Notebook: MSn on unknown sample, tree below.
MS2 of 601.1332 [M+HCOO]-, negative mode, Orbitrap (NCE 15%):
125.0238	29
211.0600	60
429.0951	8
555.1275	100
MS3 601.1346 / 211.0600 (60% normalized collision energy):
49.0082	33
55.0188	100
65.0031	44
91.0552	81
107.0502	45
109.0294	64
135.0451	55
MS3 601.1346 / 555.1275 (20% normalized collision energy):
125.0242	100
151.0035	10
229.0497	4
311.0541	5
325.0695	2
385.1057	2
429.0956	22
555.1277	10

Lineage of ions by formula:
C32H25O12-, minus CH2O2 gives C31H23O10-
Q: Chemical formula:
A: C31H24O10
Q: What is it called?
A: Sikokianin C
Q: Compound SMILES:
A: COc1ccc(C2Oc3cc(O)cc(O)c3C(=O)C2C2C(=O)c3c(O)cc(O)cc3OC2c2ccc(O)cc2)cc1
